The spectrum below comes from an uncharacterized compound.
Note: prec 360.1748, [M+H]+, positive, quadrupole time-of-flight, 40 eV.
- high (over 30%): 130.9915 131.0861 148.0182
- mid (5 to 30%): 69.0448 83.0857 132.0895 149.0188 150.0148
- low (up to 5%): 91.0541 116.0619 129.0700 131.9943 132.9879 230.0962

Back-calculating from [M+H]+, 360.1748 - 1.0073 yields a neutral mass of 359.1675 Da.
Formula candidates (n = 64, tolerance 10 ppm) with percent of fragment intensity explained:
C19H22F5N +0.8 ppm, 92%
C16H26FN3O3S -1.0 ppm, 99%
C14H20F3N7O -1.7 ppm, 80%
C19H25N3O2S +2.2 ppm, 99%
C9H23F2N9O2S +3.3 ppm, 99%
Tied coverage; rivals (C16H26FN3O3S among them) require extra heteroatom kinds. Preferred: C19H25N3O2S, +2.2 ppm, RDBE 9.
Main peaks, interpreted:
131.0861 C10H11+, loss of C9H15N3O2S
130.9915 C3H3N2O2S+, loss of C16H23N
91.0541 C7H7+, loss of C12H19N3O2S; benzyl/tropylium
83.0857 C6H11+, loss of C13H15N3O2S
69.0448 C3H5N2+, loss of C16H21NO2S
Product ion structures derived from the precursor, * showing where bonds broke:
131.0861 *C1CCc2cc(C)ccc21
130.9915 *n1cc(S(*)(=O)=O)cn1
91.0541 *c1ccc(C)cc1*
83.0857 *C1CCCCC1
These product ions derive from Cc1ccc2c(c1)CCC2NS(=O)(=O)c1cnn(C2CCCCC2)c1, molecular formula C19H25N3O2S.
